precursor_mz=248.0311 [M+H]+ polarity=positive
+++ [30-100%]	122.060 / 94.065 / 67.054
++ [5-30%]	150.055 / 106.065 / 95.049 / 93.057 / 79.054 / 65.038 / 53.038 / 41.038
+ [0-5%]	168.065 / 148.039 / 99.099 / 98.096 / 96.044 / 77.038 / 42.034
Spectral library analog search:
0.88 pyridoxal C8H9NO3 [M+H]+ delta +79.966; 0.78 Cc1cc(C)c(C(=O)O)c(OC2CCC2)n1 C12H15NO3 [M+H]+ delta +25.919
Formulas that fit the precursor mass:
C16H3F2N (+1.9 ppm), C8H10NO6P (-3.0 ppm), C10H5N3O5 (+3.7 ppm), C9H10ClNO5 (-3.8 ppm); 15 CHNOPSFCl formulas within 5 ppm
Formula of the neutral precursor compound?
C8H10NO6P
Main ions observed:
150.055 C8H8NO2+, 122.060 C7H8NO+, 106.065 C7H8N+, 94.065 C6H8N+, 93.057 C6H7N+
Assigned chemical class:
Pyridine carboxaldehydes
Biosynthetic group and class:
Alkaloids > Nicotinic acid alkaloids > Pyridine alkaloids
Any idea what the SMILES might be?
Cc1ncc(COP(=O)(O)O)c(C=O)c1O
Which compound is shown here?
pyridoxal phosphate
In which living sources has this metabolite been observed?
Homo sapiens, Escherichia coli
Instrument:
Orbitrap ID-X
Which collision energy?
60% (normalized)
